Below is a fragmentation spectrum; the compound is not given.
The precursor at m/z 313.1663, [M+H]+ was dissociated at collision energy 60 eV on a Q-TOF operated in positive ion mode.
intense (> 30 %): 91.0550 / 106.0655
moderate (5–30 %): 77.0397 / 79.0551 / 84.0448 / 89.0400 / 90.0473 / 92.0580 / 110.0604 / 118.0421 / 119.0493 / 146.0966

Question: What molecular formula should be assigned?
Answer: C17H20N4O2
Question: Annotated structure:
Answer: CC1NC(=O)CCC1NC(=O)c1ccc(Cn2ccnc2)cc1
